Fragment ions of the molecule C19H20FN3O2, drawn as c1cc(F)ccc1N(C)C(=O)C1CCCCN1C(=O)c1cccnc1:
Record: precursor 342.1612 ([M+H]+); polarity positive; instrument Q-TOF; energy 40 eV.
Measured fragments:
0-5%: 80.0497 / 84.0811
5-30%: 78.0342 / 82.0654 / 108.0452 / 189.1028
30-100%: 106.0295
